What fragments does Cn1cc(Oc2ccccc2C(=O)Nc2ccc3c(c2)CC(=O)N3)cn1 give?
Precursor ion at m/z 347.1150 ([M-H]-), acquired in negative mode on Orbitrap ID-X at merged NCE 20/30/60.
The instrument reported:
intense: [147.0558; 173.0352; 227.0932; 249.0663; 347.1143]
moderate: [41.9982; 93.0345; 97.0403; 118.0298; 146.0487; 200.0825]
faint: [119.0616]
